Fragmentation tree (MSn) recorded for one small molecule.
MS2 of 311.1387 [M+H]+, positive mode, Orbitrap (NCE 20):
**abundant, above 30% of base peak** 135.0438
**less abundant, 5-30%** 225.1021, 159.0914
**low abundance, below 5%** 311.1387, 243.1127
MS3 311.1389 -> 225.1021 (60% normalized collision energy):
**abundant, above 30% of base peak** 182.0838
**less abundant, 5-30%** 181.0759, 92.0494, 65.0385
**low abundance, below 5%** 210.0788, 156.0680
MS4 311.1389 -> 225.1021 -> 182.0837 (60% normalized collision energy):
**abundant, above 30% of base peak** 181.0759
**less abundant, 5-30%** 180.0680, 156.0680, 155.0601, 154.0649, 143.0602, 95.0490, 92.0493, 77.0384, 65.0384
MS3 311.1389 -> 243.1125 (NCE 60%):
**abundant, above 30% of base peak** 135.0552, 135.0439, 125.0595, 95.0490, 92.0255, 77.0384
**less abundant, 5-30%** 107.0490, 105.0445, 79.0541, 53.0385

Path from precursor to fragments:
C18H19N2O3+ -(C4H6O2)-> C14H13N2O+ -(C2H3O)-> C12H10N2+
C18H19N2O3+ -(C4H4O)-> C14H15N2O2+
1. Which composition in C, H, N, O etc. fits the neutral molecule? C18H18N2O3
2. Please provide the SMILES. COc1cccc(C(=O)N2c3ccccc3NC(=O)CC2C)c1
